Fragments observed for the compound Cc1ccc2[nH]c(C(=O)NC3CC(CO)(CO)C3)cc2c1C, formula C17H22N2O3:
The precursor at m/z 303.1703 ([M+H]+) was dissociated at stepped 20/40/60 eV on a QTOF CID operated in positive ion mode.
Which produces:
m/z:79.054 relInt:0.09 assignment:C6H7+
m/z:114.092 relInt:0.07 assignment:C6H12NO+
m/z:117.070 relInt:0.51
m/z:144.081 relInt:0.24 assignment:C10H10N+
m/z:146.097 relInt:0.13 assignment:C10H12N+
m/z:172.076 relInt:1.00 assignment:C11H10NO+
m/z:303.170 relInt:0.10 assignment:C17H23N2O3+
CCS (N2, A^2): 178.7
